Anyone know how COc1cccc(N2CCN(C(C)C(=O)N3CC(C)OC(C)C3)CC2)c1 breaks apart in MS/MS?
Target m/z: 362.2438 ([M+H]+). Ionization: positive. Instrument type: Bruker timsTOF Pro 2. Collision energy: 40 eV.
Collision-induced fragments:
<pre>
MZ: 84.081, intensity: 315
MZ: 134.060, intensity: 53
MZ: 150.092, intensity: 35
MZ: 162.092, intensity: 349
MZ: 176.108, intensity: 22
MZ: 190.111, intensity: 297
MZ: 204.126, intensity: 41
MZ: 219.150, intensity: 999
</pre>
Ion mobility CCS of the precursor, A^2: 196.1
